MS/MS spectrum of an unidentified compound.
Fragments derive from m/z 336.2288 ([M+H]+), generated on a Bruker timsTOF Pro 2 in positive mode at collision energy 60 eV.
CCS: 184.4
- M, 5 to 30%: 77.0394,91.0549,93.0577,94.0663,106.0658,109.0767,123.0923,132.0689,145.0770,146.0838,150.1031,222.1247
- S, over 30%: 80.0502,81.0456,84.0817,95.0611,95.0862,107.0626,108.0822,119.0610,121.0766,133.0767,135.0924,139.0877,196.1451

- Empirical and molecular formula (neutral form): C18H29N3O3
- What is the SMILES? CCC1OCCCC1C(=O)N1CCC(c2ccnn2CCO)CC1
